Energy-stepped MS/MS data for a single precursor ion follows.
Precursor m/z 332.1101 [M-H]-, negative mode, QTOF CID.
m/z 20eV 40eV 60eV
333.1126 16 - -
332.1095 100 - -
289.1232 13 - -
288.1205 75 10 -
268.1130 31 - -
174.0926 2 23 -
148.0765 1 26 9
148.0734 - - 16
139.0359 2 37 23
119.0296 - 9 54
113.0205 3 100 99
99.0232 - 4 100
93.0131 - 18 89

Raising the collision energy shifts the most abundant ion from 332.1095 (C18H16F2NO3-) to 99.0232 (C8H3-).
fragments	288.1205 C17H16F2NO-; 268.1130 C17H15FNO-; 174.0926 C11H12NO-; 148.0765 C9H10NO-; 139.0359 C8H5F2-; 119.0296 C8H4F-; 113.0205 C6H3F2-; 99.0232 C8H3-
formula	C18H17F2NO3
smiles	CC(NC(=O)CCc1ccc(C(=O)O)cc1)c1ccc(F)c(F)c1
